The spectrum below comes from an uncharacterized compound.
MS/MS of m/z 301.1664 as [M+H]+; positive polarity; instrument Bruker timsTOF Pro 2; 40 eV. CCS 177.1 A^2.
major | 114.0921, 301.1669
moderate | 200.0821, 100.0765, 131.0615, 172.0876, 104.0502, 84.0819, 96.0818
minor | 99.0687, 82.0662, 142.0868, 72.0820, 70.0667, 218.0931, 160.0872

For [M+H]+ the neutral molecule weighs 301.1664 - 1.0073 = 300.1591.
The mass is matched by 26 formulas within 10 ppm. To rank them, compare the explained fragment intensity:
C16H20N4O2 +1.7 ppm, 100%
C9H17FN10O +6.8 ppm, 100%
C14H19F3N4 +9.8 ppm, 94%
C9H20N10S -0.6 ppm, 87%
C11H20F4N4O +6.0 ppm, 86%
Rather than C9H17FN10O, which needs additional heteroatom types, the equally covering C16H20N4O2 is selected (+1.7 ppm, RDBE 9).
Key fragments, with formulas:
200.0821 C11H10N3O+, loss of C5H11NO
172.0876 C10H10N3+, loss of C6H11NO2
114.0921 C6H12NO+, loss of C10H9N3O
104.0502 C7H6N+, loss of C9H15N3O2
100.0765 C5H10NO+, loss of C11H11N3O; methylene-morpholinium
96.0818 C6H10N+, loss of C10H11N3O2
84.0819 C5H10N+, loss of C11H11N3O2
These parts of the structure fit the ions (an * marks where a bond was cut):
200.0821 *C(=O)Cn1nc(C)nc1-c1ccccc1
172.0876 *Cn1nc(C)nc1-c1ccccc1
100.0765 *N1CCOC(C)C1
Identification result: 2-(3-methyl-5-phenyl-1H-1,2,4-triazol-1-yl)-1-(2-methylmorpholin-4-yl)ethan-1-one (C16H20N4O2) with SMILES Cc1nc(-c2ccccc2)n(CC(=O)N2CCOC(C)C2)n1.
